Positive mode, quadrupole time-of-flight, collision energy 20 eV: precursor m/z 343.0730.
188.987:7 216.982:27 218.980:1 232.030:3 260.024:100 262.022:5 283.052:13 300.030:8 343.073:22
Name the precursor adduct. [M+H]+. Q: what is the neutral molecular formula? C14H16Cl2N4O2. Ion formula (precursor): C14H17Cl2N4O2+. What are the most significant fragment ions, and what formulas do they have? 283.052 C12H13Cl2N4+; 260.024 C11H12Cl2NO2+; 216.982 C9H7Cl2O2+; 188.987 C8H7Cl2O+. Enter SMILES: COC(=O)C(c1ccc(Cl)c(Cl)c1)N(C)Cc1ncnn1C.
